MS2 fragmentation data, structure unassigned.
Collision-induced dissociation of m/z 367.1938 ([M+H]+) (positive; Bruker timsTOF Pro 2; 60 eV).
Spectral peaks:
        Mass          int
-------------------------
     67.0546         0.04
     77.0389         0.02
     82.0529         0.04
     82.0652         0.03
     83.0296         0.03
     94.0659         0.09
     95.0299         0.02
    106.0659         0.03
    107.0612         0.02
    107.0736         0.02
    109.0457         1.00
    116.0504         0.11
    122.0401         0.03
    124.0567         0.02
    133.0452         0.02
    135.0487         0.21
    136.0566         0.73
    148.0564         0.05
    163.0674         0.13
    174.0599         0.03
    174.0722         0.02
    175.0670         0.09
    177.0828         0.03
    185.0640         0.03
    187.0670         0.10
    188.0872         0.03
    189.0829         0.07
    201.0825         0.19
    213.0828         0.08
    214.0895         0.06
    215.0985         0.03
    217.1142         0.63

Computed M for [M+H]+: 367.1938 - 1.0073 = 366.1865
Formula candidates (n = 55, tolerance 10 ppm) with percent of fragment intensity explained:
C18H24F2N4O2 -0.6 ppm, 98%
C19H28FN2O2P -2.0 ppm, 98%
C21H23FN4O +2.6 ppm, 100%
C14H20F2N10 +6.8 ppm, 100%
The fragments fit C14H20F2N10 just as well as C21H23FN4O, but the true formula is C21H23FN4O (+2.6 ppm, RDBE 12).
Key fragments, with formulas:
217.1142 C13H14FN2+, loss of C8H10N2O
214.0895 C13H11FN2+, loss of C8H13N2O
213.0828 C13H10FN2+, loss of C8H14N2O
201.0825 C12H10FN2+, loss of C9H14N2O
187.0670 C11H8FN2+, loss of C10H16N2O
175.0670 C10H8FN2+, loss of C11H16N2O
163.0674 C9H8FN2+, loss of C12H16N2O
109.0457 C7H6F+, loss of C14H18N4O; fluorobenzyl
82.0529 C4H6N2+, loss of C17H18FN2O
Assign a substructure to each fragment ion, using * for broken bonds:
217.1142 *C(c1nccn1-c1ccc(F)cc1)C(*)(C)C
214.0895 *C(c1nccn1-c1ccc(F)cc1)C(*)(C)C
213.0828 *C(c1nccn1-c1ccc(F)cc1)C(*)(C)C
175.0670 *C(*)c1nccn1-c1ccc(F)cc1
Formula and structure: C21H23FN4O; c1cn(-c2ccc(F)cc2)c(C2N(C(=O)C3(C#N)CC(C)C3)CC2(C)C)n1
